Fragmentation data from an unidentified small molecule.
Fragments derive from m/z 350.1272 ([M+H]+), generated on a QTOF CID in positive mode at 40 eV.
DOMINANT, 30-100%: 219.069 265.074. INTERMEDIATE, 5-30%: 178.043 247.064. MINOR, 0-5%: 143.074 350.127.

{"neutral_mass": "349.1193", "precursor_ion": "C17H21ClN3O3+", "fragments": "247.064 C13H12ClN2O+; 219.069 C12H12ClN2+", "formula": "C17H20ClN3O3", "rdbe": "9", "groups": "carboxylic acid, amide, benzene ring, pyrazole, aryl chloride", "smiles": "CCN(CC(=O)O)C(=O)Cc1c(C)nn(-c2ccc(Cl)cc2)c1C"}
